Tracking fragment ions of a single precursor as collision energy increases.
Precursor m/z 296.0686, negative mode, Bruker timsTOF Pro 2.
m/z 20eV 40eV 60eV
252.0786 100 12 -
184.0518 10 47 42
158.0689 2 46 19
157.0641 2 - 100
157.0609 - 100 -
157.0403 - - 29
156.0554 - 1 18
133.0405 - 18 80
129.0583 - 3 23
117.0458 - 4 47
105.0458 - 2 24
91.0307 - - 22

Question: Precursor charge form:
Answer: [M-H]-
Question: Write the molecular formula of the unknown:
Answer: C15H11N3O4
Question: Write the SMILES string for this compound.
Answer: O=C(Nc1ccc(-n2ccc(C(=O)O)n2)cc1)c1ccoc1
